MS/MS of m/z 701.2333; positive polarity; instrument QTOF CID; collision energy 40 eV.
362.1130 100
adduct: [2M+Na]+
formula: C18H17N3O4
rdbe: 12
